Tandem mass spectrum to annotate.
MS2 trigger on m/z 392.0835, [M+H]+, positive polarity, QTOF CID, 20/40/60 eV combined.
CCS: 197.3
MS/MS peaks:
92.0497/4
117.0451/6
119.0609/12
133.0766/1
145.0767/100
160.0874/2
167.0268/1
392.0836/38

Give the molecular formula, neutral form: C18H18ClN3O3S. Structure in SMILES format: Cc1cccc2nc(CNS(=O)(=O)c3cc(Cl)c4c(c3)CC(C)O4)cn12. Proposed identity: 7-chloro-2-methyl-N-({5-methylimidazo[1,2-a]pyridin-2-yl}methyl)-2,3-dihydro-1-benzofuran-5-sulfonamide.
